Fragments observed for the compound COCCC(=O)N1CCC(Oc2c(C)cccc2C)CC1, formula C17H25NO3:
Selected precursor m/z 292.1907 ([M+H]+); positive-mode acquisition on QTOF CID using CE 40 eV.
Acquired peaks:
LARGE [30-100%]: 84.0808 | MEDIUM [5-30%]: 178.0440 / 138.0918 / 105.0703 / 139.0996 / 97.0525 / 108.0559 / 112.0756 / 110.0601 / 140.1069 / 156.1026 / 124.0766 / 135.0803 / 260.1655
